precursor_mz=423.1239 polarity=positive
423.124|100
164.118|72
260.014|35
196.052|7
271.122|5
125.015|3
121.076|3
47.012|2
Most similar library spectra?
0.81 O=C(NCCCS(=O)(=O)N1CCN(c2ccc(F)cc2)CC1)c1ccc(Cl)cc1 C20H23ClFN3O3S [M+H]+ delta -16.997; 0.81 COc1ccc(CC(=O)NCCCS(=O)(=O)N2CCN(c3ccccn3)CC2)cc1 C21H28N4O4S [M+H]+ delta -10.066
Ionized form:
[M+H]+
From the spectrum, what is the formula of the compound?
C19H23ClN4O3S
Label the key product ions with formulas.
260.014 C10H11ClNO3S+, 196.052 C10H11ClNO+, 164.118 C9H14N3+
List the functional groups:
amide, sulfonamide, benzene ring, pyridine, piperazine, aryl chloride
Compound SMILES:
O=C(Cc1ccccc1Cl)NCCS(=O)(=O)N1CCN(c2ccccn2)CC1
MS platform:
Orbitrap ID-X
Energy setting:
20% (normalized)
